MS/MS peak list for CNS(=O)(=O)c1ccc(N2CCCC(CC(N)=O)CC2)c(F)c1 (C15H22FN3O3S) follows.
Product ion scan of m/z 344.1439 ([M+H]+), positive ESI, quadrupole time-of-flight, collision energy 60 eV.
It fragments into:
>30% | 123.0486	137.0646	140.0508	148.0564 [C9H7FN+]	161.0645	162.0711 [C10H9FN+]	188.0875 [C12H11FN+]	189.0956	215.0290 [C8H8FN2O2S+]	217.0454 [C8H10FN2O2S+]	255.0599 [C11H12FN2O2S+]
5-30% | 79.0549	95.0860 [C7H11+]	122.0409 [C7H5FN+]	174.0717
